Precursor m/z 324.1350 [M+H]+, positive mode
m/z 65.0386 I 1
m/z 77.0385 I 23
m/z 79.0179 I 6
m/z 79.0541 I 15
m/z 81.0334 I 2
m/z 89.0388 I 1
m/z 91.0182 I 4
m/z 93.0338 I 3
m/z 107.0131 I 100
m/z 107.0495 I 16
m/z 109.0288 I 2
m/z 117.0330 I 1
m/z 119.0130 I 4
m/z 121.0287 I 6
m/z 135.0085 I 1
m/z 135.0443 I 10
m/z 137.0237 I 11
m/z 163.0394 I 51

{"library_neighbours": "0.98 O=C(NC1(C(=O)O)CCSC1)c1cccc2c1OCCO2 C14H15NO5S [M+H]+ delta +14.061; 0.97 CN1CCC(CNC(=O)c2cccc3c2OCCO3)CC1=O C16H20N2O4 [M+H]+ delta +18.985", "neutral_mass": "323.1270", "formula": "C18H17N3O3", "precursor_ion": "C18H18N3O3+", "smiles": "N#CCCN(Cc1ccccn1)C(=O)c1cccc2c1OCCO2", "name": "N-(2-cyanoethyl)-N-[(pyridin-2-yl)methyl]-2,3-dihydro-1,4-benzodioxine-5-carboxamide", "instrument": "Bruker timsTOF Pro 2", "collision_energy": "60 eV", "ccs": "171.6"}
